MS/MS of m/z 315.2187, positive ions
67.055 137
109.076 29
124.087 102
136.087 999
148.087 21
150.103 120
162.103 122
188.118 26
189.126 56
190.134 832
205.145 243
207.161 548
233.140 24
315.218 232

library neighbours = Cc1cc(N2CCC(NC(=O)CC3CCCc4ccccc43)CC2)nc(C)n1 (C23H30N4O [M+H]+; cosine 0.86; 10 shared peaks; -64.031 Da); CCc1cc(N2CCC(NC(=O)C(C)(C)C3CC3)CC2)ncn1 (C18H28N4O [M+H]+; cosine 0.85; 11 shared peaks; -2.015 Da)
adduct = [M+H]+
formula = C18H26N4O
fragments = 207.161 C11H19N4+; 205.145 C11H17N4+; 190.134 C11H16N3+; 162.103 C9H12N3+; 150.103 C8H12N3+; 136.087 C7H10N3+; 124.087 C6H10N3+; 67.055 C5H7+
smiles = CCc1cc(N2CCC(NC(=O)CC3C=CCC3)CC2)ncn1
instrument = Bruker timsTOF Pro 2
collision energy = 40 eV
ccs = 185.2
